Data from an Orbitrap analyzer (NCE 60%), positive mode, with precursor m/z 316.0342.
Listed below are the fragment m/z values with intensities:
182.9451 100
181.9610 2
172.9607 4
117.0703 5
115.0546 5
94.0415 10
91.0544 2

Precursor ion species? [M+H]+
What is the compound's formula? C16H14BrNO
Any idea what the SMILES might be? O=C(c1ccccc1Br)N1CCc2ccccc2C1
Give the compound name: 2-(2-Bromobenzoyl)-1,2,3,4-tetrahydroisoquinoline
